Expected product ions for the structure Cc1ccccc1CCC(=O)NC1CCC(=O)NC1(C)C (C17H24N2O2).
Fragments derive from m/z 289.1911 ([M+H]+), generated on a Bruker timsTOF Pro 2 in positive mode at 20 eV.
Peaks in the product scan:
126.0917 = 100
143.1184 = 97
289.1917 = 66
125.1081 = 35
272.1647 = 23
119.0860 = 12
271.1807 = 12
105.0700 = 5
CCS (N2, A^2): 163.2
